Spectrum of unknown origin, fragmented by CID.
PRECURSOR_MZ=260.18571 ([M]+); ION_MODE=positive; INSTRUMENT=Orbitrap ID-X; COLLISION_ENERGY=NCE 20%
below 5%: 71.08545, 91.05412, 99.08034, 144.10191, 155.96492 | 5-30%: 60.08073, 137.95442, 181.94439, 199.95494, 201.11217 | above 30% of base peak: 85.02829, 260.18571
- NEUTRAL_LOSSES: C3H9N (trimethylamine) to 201.11217
- Deduce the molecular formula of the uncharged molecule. C13H26NO4+
- Natural-product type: Fatty acids > Fatty esters
- Anyone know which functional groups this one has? carboxylic acid; ester; quaternary ammonium
- Structure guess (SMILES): CCCCCC(=O)OC(CC(=O)O)C[N+](C)(C)C
- Chemical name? (R)-3-CARBOXY-2-(HEXANOYLOXY)-N,N,N-TRIMETHYLPROPAN-1-AMINIUM
